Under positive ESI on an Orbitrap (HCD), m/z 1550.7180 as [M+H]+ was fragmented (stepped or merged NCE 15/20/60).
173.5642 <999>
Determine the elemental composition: C35H44I6N6O15. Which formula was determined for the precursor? C35H45I6N6O15+.
